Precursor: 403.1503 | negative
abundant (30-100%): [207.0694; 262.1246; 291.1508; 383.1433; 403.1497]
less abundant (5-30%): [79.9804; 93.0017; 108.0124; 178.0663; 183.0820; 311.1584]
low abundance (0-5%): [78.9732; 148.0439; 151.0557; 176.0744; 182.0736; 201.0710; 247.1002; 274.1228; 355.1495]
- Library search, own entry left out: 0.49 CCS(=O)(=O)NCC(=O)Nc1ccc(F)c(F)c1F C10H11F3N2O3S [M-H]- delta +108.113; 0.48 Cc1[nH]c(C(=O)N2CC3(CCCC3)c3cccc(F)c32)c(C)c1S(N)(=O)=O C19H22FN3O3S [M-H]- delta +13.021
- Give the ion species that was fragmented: [M-H]-
- Possible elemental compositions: C21H25FN2O3S (+1.4 ppm), C11H20F4N8O4 (+7.9 ppm), C18H29ClN2O4S (+9.7 ppm); 143 CHNOPSFCl formulas within 10 ppm
- Elemental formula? C21H25FN2O3S
- Assign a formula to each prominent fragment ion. 383.1433 C21H23N2O3S-; 291.1508 C19H19N2O-; 207.0694 C14H9NO-; 178.0663 C13H8N-; 108.0124 C2H6NO2S-; 93.0017 C2H5O2S-; 79.9804 H2NO2S-; 78.9732 HNO2S-
- Mass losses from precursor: FH (hydrogen fluoride) to 383.1433
- Write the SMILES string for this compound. CCS(=O)(=O)N1CCC(C(=O)NCc2ccc(-c3ccccc3)cc2F)CC1
- Proper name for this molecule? 1-(ethanesulfonyl)-N-({3-fluoro-[1,1'-biphenyl]-4-yl}methyl)piperidine-4-carboxamide
- Instrument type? Bruker timsTOF Pro 2
- Collision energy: stepped 20/40/60 eV
- Collision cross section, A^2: 200.5
